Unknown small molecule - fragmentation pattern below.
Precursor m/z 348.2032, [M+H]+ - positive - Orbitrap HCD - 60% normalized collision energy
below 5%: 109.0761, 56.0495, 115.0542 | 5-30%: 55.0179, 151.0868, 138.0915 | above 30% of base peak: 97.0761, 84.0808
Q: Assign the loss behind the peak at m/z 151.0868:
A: C9H15N3O2
Q: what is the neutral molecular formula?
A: C17H25N5O3
Q: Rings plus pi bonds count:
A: 8
Q: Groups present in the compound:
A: amide; piperidine; pyrazole
Q: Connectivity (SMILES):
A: c1c(C)nn(CCC(=O)N2CCCC(OCc3nc(C)no3)C2)c1C
Q: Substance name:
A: 3-(3,5-DIMETHYL-1H-PYRAZOL-1-YL)-1-{3-[(3-METHYL-1,2,4-OXADIAZOL-5-YL)METHOXY]PIPERIDIN-1-YL}PROPAN-1-ONE
